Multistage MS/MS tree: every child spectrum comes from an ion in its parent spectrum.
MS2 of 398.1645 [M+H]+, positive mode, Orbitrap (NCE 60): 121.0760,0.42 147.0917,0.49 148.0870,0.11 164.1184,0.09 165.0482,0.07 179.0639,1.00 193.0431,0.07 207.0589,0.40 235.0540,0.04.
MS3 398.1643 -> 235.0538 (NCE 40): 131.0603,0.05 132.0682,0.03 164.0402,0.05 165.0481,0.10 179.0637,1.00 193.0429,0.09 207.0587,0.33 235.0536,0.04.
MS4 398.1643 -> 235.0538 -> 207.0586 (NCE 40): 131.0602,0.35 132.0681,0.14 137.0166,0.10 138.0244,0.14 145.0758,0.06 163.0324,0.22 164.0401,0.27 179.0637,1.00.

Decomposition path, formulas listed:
C20H24N5O2S+ -(C9H13N3)-> C11H11N2O2S+ -(CO)-> C10H11N2OS+
- Determine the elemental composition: C20H23N5O2S
- Predicted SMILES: O=C(CCCN1C(=O)CSc2ncccc21)N1CCN(c2ccccn2)CC1
- Compound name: 1-{4-OXO-4-[4-(PYRIDIN-2-YL)PIPERAZIN-1-YL]BUTYL}-1H,2H,3H-PYRIDO[2,3-B][1,4]THIAZIN-2-ONE
